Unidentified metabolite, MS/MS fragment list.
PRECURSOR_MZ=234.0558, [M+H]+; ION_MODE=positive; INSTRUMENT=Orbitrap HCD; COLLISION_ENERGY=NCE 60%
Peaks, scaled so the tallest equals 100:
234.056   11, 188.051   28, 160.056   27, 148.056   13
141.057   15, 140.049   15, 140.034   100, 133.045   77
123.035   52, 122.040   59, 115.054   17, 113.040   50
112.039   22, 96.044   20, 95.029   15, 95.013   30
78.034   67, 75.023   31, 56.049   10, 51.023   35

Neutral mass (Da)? 233.0488. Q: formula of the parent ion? C12H9FNO3+. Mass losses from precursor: CH2O2 (formic acid (or H2O + CO)) to 188.051. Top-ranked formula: C12H8FNO3. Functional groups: carboxylic acid, benzene ring, pyridine, aryl fluoride. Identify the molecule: 1-(4-fluorophenyl)-6-oxo-1,6-dihydropyridine-3-carboxylic acid. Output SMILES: n1(-c2ccc(F)cc2)cc(C(=O)O)ccc1=O.
